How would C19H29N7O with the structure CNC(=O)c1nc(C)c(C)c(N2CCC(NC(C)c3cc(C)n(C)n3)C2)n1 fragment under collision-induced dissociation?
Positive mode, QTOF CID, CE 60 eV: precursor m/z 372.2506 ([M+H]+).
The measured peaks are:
123.0922; 100
163.0986; 61
191.1297; 8
174.1031; 7
82.0656; 5
121.0765; 5
157.0772; 4
136.0875; 4
187.0993; 3
146.0718; 3
148.0881; 3
95.0607; 3
80.0497; 3
109.0763; 3
122.0725; 3
105.0451; 3
